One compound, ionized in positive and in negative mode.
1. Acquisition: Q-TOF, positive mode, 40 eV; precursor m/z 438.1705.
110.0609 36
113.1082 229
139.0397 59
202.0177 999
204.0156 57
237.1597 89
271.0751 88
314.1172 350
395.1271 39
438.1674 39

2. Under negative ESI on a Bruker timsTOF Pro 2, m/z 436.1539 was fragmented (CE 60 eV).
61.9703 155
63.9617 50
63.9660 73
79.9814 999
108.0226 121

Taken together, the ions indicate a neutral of 437.1632 from 438.1705 as [M+H]+, 437.1612 from 436.1539 as [M-H]-.
1. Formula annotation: C20H27N3O6S
2. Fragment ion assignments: from the [M-H]- precursor, 79.9814 H2NO2S-, 63.9617 O2S-, 61.9703 NOS-
3. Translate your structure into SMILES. COc1cccc(OCCN2CCN(C(=O)c3c(C)oc(C)c3S(N)(=O)=O)CC2)c1
